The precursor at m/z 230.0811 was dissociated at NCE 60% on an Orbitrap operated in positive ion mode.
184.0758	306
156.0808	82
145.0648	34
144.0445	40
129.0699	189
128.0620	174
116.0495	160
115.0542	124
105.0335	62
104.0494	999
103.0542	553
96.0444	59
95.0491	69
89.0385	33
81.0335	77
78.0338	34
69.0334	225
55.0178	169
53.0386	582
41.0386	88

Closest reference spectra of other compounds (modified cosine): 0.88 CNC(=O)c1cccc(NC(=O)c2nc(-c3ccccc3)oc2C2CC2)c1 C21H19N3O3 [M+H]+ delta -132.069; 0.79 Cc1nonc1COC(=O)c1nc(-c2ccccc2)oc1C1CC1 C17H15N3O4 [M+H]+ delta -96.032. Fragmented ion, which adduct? [M+H]+. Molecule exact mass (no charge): 229.0739. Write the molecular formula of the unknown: C13H11NO3. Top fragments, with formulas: 184.0758 C12H10NO+; 156.0808 C11H10N+; 116.0495 C8H6N+; 96.0444 C5H6NO+; 41.0386 C3H5+. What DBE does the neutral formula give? 9. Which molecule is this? 5-CYCLOPROPYL-2-PHENYL-1,3-OXAZOLE-4-CARBOXYLIC ACID. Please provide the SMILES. O=C(O)c1nc(-c2ccccc2)oc1C1CC1.
